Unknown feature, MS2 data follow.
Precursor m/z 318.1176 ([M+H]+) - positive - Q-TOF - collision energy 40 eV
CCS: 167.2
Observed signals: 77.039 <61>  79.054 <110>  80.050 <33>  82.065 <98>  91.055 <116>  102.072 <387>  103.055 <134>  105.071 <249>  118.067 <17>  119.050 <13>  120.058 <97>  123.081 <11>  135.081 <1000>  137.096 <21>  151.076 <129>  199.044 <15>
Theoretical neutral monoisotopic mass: 317.1097
Give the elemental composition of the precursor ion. C14H21FNO4S+
Major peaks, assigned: 105.071 C5H10FO+; 103.055 C5H8FO+; 102.072 C5H9FN+
Propose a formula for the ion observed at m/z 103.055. C5H8FO+
Neutral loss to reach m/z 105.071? C9H11NO3S
Anything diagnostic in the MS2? 77.039 = phenyl
Empirical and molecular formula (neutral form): C14H20FNO4S
Rings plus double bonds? 5
Functional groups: alcohol; methoxy; sulfonamide; benzene ring; pyrrolidine
Elucidated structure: COc1cc(C)c(S(=O)(=O)N2CC(F)CC2CO)cc1C
